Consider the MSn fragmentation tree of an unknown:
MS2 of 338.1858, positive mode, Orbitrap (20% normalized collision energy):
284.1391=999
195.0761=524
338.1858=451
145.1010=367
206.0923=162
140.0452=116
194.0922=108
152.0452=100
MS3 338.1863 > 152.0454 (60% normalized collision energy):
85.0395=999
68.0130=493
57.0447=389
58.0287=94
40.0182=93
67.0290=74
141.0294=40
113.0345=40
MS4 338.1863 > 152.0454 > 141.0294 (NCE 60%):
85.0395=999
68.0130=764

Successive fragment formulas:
C20H24N3O2+ -(C14H18)-> C6H6N3O2+
Q: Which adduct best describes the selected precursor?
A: [M+H]+
Q: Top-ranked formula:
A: C20H23N3O2
Q: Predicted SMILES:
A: O=C(c1cnc(OCC2CC2)cn1)N1CCCC1Cc1ccccc1
